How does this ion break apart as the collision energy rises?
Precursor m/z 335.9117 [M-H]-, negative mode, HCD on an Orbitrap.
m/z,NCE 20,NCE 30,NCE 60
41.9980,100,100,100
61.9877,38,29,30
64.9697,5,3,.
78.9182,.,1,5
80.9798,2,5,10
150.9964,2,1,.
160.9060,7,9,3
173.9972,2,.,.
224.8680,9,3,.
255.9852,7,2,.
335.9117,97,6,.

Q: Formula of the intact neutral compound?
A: C8H8BrN3O3S2
Q: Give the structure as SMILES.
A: n1oc(CNS(=O)(=O)c2ccc(Br)s2)nc1C
